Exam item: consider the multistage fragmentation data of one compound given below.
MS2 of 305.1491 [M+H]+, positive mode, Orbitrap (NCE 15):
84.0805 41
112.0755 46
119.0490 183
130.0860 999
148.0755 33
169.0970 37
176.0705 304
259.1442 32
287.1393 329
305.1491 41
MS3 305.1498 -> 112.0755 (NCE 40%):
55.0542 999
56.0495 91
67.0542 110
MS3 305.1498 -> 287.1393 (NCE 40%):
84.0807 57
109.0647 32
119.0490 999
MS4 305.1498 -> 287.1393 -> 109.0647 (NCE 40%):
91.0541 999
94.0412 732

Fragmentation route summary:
C16H21N2O4+ -(C10H11NO3)-> C6H10NO+
C16H21N2O4+ -(H2O)-> C16H19N2O3+ -(C9H10N2O2)-> C7H9O+
Formula: C16H20N2O4
Connectivity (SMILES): Cc1cccc(C(=O)NCC(=O)NCC2(C(=O)O)CCC2)c1
